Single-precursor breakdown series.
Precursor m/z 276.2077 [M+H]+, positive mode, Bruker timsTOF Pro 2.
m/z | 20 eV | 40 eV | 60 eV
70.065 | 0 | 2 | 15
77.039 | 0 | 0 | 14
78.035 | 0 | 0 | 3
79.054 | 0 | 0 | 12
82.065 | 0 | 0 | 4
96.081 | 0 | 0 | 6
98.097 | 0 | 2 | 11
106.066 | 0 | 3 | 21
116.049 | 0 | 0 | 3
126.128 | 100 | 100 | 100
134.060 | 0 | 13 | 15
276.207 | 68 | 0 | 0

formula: C16H25N3O
smiles: c1ccc(C(N)=O)cc1CNCCC1CCN(C)CC1
